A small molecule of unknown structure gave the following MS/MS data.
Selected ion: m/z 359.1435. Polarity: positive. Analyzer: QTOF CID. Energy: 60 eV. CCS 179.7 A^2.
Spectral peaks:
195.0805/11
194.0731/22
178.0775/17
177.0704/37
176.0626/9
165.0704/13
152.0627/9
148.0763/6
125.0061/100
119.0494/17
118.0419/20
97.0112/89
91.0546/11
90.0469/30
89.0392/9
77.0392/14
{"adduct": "[M+H]+", "neutral_mass": "358.1351", "precursor_ion": "C19H23N2O3S+", "fragments": "125.0061 C6H5OS+; 97.0112 C5H5S+; 90.0469 C7H6+", "diagnostic_ions": "91.0546 = benzyl/tropylium; 77.0392 = phenyl", "formula": "C19H22N2O3S", "rdbe": "10", "groups": "amide, secondary amine, benzene ring, pyrrolidine", "smiles": "CN(C(=O)c1ccccc1CS(=O)(=O)c1ccccc1)C1CCNC1"}
